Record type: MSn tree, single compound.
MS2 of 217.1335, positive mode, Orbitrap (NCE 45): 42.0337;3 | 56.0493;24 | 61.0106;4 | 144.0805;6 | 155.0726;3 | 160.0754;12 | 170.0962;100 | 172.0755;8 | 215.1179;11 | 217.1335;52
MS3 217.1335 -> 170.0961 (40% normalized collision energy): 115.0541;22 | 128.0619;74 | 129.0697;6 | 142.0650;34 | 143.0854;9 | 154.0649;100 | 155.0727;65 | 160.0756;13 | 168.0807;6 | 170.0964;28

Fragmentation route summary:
C13H17N2O+ -(CH5NO)-> C12H12N+
1. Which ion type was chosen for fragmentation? [M+H]+
2. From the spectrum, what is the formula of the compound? C13H16N2O
3. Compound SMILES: Cc1ccc2c(c1)NC(=O)C21CCNCC1
4. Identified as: 6-Methylspiro[indoline-3,4'-piperidin]-2-one
